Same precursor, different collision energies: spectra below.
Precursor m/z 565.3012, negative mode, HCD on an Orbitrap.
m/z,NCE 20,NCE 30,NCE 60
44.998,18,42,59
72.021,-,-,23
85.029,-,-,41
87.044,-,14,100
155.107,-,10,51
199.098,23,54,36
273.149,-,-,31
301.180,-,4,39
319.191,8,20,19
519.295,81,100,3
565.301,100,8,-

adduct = [M+HCOO]-
fragments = 519.295 C29H43O8-; 319.191 C19H27O4-; 301.180 C19H25O3-; 273.149 C17H21O3-; 199.098 C10H15O4-; 155.107 C9H15O2-; 87.044 C4H7O2-; 85.029 C4H5O2-
formula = C29H44O8
np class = Terpenoids > Steroids > Ecdysteroids
name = Cyasterone
smiles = CC1OC(=O)C(C)C1CC(O)C(C)(O)C1CCC2(O)C3=CC(=O)C4CC(O)C(O)CC4(C)C3CCC12C
